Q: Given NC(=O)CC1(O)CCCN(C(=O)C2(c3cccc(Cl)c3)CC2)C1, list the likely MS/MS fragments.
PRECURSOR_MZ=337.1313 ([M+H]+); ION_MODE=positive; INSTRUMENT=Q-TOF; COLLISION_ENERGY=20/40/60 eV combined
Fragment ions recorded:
[96.081; 0.16 (C6H10N+) | 115.055; 0.81 (C9H7+) | 116.062; 1.00 (C9H8+) | 141.103; 0.26 (C7H13N2O+) | 151.031; 0.87 (C9H8Cl+) | 179.026; 0.21 (C10H8ClO+) | 302.095; 0.21 (C17H17ClNO2+) | 319.122; 0.30 (C17H20ClN2O2+) | 337.132; 0.23 (C17H22ClN2O3+)]
